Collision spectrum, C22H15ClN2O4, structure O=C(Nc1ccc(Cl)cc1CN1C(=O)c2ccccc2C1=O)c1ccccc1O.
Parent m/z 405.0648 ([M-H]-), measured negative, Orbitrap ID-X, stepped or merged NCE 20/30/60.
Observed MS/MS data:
Peak m/z | Abund [%] | Ion
--- | --- | ---
41.9983 | 3 | CNO-
137.0241 | 3 | 
146.0244 | 100 | C8H4NO2-
258.0318 | 5 | C14H9ClNO2-
405.0631 | 38 | C22H14ClN2O4-
